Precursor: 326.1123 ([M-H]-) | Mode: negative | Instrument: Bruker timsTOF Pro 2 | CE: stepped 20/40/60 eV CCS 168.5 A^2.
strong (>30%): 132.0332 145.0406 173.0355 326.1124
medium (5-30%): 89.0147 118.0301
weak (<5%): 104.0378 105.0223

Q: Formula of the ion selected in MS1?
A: C15H15F3N3O2-
Q: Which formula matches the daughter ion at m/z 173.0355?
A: C9H5N2O2-
Q: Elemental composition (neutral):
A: C15H16F3N3O2
Q: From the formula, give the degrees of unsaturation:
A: 8
Q: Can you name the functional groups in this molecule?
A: amide; nitrile; pyridine; piperidine; trifluoromethyl
Q: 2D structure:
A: Cc1ccn(CC(=O)N2CCCC(C(F)(F)F)C2)c(=O)c1C#N
